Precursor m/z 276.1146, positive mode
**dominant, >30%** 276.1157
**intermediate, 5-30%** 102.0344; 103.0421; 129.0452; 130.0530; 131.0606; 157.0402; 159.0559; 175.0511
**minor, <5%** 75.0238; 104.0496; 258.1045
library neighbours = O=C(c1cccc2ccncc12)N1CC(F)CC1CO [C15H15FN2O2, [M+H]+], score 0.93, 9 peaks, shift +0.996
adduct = [M+H]+
neutral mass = 275.1070
formula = C14H14FN3O2
fragments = 131.0606 C8H7N2+, 130.0530 C8H6N2+, 129.0452 C8H5N2+, 102.0344 C4H5FNO+
smiles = C(O)C1CC(F)CN1C(=O)c1ccnc2ccncc12
instrument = Bruker timsTOF Pro 2
collision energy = stepped 20/40/60 eV
ccs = 159.9
